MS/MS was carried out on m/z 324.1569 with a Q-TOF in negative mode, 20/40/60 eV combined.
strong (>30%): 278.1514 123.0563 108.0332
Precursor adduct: [M+HCOO]-
MONOISOTOPIC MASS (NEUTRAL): 279.1583
Candidate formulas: C14H21N3O3 (+1.5 ppm), C12H23F2N3S (+2.2 ppm), C12H26NO4P (-4.5 ppm); 10 CHNOPSFCl formulas within 10 ppm
Chemical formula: C14H21N3O3
The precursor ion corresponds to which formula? C15H22N3O5-
Substance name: 3-(4-ethyloxan-4-yl)-1-(2-methoxypyridin-3-yl)urea
Structure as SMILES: CCC1(NC(=O)Nc2cccnc2OC)CCOCC1
